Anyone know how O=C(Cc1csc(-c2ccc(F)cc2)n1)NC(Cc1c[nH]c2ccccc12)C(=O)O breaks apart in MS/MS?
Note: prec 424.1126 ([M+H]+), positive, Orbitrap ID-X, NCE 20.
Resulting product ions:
strong (>30%): 159.0916 188.0707 238.0334 360.0965 378.1073 424.1129
medium (5-30%): 130.0652 169.0762 192.0281 205.0974 220.0228 237.0492 247.0337 295.0552 406.1025
weak (<5%): 187.0869 194.0433 277.0445
